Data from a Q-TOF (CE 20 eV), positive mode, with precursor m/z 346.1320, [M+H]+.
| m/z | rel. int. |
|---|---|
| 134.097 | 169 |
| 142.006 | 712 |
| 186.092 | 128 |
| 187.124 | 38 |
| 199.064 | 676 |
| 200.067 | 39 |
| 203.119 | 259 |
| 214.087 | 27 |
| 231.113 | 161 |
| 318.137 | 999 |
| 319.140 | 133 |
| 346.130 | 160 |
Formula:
C18H20ClN3O2
Candidate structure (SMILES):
Cn1cc(Cl)cc1C(=O)N1CCCNC(=O)C1Cc1ccccc1
